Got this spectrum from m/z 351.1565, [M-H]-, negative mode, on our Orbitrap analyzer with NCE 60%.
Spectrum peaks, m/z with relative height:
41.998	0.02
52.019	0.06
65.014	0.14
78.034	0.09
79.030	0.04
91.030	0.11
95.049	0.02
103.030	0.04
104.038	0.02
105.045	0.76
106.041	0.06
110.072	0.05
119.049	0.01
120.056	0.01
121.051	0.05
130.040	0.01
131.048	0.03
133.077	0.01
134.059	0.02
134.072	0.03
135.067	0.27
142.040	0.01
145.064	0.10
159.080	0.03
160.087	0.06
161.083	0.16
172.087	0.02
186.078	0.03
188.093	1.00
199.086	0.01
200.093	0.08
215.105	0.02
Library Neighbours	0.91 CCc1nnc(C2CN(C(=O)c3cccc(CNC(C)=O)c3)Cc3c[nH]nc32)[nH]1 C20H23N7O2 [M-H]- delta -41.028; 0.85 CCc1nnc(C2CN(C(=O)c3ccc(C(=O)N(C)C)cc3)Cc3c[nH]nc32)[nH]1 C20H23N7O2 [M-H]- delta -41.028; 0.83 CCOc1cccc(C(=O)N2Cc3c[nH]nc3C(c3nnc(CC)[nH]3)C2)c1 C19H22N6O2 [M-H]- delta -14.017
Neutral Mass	352.1648
Candidate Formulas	C18H28N2OS2 (-1.5 ppm), C18H20N6O2 (-2.8 ppm), C20H23F3O2 (-3.5 ppm), C18H25FN2O2S (+4.8 ppm); 30 CHNOPSFCl formulas within 5 ppm
Formula	C18H20N6O2
Rdbe	12
Groups	amide, methoxy, benzene ring, pyrazole
Smiles	CCc1nc(C2CN(C(=O)c3ccc(OC)cc3)Cc3cn[nH]c32)n[nH]1
